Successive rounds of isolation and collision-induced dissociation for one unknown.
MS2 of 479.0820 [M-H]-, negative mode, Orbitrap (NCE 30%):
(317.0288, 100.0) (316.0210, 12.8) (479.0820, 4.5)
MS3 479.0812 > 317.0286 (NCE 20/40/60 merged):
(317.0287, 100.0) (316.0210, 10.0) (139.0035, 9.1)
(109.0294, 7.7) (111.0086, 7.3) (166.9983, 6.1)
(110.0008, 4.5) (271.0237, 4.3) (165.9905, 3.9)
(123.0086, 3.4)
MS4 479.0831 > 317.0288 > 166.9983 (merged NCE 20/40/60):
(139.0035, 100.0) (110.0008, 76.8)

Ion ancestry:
C21H19O13- -(C6H10O5)-> C15H9O8-
- Deduce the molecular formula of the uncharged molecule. C21H20O13
- Molecule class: Phenylpropanoids and polyketides > Flavonoids > Flavonoid glycosides
- Structural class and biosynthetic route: Shikimates and Phenylpropanoids > Flavonoids
- Structure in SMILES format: O=c1c(O)c(-c2ccc(O)c(O)c2)oc2cc(OC3OC(CO)C(O)C(O)C3O)c(O)c(O)c12
- Which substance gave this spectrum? Quercetagitrin
